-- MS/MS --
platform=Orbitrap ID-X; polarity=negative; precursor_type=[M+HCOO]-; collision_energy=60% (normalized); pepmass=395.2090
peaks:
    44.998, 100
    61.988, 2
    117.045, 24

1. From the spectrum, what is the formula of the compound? C21H26N4O
2. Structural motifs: amide; primary amine; benzene ring; imidazole
3. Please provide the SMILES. CC(C)(C)C(N)C(=O)NCc1cccc(Cn2cnc3ccccc32)c1
